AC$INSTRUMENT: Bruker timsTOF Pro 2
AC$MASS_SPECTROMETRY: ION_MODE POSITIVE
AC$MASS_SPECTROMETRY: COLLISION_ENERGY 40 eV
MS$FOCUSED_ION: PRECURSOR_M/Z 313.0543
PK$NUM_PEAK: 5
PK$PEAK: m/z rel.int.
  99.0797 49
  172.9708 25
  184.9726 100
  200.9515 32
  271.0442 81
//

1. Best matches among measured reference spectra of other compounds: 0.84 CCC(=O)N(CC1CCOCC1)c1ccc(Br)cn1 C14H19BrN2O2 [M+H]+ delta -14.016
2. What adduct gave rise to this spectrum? [M+H]+
3. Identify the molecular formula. C13H17BrN2O2
4. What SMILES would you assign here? CC(=O)N(CC1CCOCC1)c1ccc(Br)cn1
